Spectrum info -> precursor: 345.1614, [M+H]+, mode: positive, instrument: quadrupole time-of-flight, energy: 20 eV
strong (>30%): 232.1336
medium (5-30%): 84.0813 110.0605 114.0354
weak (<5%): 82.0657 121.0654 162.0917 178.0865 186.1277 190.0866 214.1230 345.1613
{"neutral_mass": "344.1536", "precursor_ion": "C19H22FN2O3+", "fragments": "232.1336 C14H18NO2+; 110.0605 C6H8NO+; 84.0813 C5H10N+", "diagnostic_ions": "84.0813 = tetrahydropyridinium (piperidine type)", "formula": "C19H21FN2O3", "rdbe": "10", "groups": "amide; alcohol; benzene ring; pyridine; piperidine; aryl fluoride", "smiles": "C1(Oc2ncccc2F)CCN(C(=O)C(O)Cc2ccccc2)CC1"}
